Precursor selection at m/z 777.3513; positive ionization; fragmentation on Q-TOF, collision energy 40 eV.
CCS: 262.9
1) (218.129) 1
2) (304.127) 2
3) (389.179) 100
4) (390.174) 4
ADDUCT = [2M+H]+
FORMULA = C20H22F2N4O2
PRECURSOR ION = C40H45F4N8O4+
FRAGMENTS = 389.179 C20H23F2N4O2+
RDBE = 11
SMILES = Cn1ccnc1C1CN(C(=O)Cc2cc(F)ccc2F)CC1NC(=O)C1CC1
